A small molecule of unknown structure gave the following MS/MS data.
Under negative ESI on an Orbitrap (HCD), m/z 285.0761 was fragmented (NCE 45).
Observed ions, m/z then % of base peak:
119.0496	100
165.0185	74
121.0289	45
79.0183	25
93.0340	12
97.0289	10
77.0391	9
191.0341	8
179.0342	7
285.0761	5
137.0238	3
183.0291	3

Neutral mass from [M-H]-: 285.0761 + 1.0073 = 286.0834 Da.
Mass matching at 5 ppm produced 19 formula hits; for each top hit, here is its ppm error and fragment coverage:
C10H15N4O4P +1.0 ppm, 99%
C14H16F2O2S -1.9 ppm, 100%
C16H14O5 -2.6 ppm, 100%
C9H11FN6O4 +2.8 ppm, 99%
C7H16FN4O5P -3.0 ppm, 84%
Tied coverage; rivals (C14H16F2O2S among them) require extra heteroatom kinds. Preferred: C16H14O5, -2.6 ppm, RDBE 10.
Interpreting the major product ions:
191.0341 C10H7O4-, loss of C6H6O
179.0342 C9H7O4-, loss of C7H6O
165.0185 C8H5O4-, loss of C8H8O
121.0289 C7H5O2-, loss of C9H8O3
119.0496 C8H7O-, loss of C8H6O4
97.0289 C5H5O2-, loss of C11H8O3
93.0340 C6H5O-, loss of C10H8O4
79.0183 C5H3O-, loss of C11H10O4
77.0391 C6H5-, loss of C10H8O5
Identified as Poriol (C16H14O5); SMILES: Cc1c(O)cc2c(c1O)C(=O)CC(c1ccc(O)cc1)O2
Assign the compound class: Flavonoids
Reported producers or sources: Pinus morrisonicola
